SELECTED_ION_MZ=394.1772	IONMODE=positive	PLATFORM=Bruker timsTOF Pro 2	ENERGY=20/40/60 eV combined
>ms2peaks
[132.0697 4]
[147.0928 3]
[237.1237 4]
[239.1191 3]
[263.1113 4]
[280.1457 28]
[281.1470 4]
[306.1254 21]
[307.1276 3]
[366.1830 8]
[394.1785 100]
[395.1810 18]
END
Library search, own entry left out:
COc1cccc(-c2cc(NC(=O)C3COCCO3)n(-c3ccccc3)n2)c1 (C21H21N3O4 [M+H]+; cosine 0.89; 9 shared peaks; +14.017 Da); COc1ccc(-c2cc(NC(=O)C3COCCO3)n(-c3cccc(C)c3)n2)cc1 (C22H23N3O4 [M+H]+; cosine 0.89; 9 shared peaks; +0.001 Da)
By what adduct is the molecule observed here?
[M+H]+
Neutral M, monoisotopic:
393.1689
Which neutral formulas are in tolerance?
C15H28F4NO4P (+1.8 ppm), C22H23N3O4 (+2.7 ppm), C14H28ClN7O2S (-3.7 ppm), C21H26F2NO2P (+7.6 ppm), C11H27Cl2F2N9 (-9.0 ppm); 95 CHNOPSFCl formulas within 10 ppm
Molecular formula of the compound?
C22H23N3O4
Assign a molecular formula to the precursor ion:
C22H24N3O4+
Inferred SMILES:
COc1cccc(-c2cc(NC(=O)C3COCCO3)n(-c3ccc(C)cc3)n2)c1
